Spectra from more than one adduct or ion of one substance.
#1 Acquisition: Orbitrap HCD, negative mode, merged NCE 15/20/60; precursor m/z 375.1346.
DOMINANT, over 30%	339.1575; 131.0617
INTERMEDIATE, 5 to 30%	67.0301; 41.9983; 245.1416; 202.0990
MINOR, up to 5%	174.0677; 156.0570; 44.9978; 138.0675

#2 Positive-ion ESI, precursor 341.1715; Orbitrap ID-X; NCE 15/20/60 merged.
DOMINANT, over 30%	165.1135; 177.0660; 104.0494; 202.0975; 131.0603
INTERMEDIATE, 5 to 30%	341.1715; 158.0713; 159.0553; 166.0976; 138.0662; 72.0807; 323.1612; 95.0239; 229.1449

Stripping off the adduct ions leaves 340.1652 from 375.1346 as [M+Cl]-; 340.1642 from 341.1715 as [M+H]+.
Formula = C17H20N6O2
Fragments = from the [M+Cl]- precursor, 339.1575 C17H19N6O2-; 245.1416 C13H17N4O-; 131.0617 C8H7N2-; 67.0301 C3H3N2-; 41.9983 CNO-
Smiles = CCN(CCNC(=O)c1ccn[nH]1)C(=O)c1cc(C)cc2cn[nH]c12
